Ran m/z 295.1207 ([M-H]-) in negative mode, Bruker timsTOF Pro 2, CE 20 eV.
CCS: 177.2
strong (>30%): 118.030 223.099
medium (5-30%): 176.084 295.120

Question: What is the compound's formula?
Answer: C16H16N4O2
Question: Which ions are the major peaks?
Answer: 223.099 C13H11N4-, 176.084 C9H10N3O-, 118.030 C7H4NO-
Question: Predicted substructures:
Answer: amide, nitrile, benzene ring, pyrazole
Question: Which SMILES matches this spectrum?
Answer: CC(Oc1ccc(C#N)cc1)C(=O)Nc1cc(C2CC2)n[nH]1
